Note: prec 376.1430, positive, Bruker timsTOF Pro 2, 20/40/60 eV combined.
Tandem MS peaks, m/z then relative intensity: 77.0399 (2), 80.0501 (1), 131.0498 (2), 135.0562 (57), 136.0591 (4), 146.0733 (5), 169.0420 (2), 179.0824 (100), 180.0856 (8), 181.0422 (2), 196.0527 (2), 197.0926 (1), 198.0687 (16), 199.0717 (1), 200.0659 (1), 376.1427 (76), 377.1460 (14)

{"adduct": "[M+H]+", "neutral_mass": "375.1350", "diagnostic_ions": "77.0399 = phenyl", "formula": "C19H22ClN3O3", "rdbe": "10", "groups": "amide; methoxy; benzene ring; pyrazole; aryl chloride", "smiles": "COc1cc2c(cc1Cl)CN(C(=O)c1n[nH]c3c1CC(C)OC3C)CC2"}
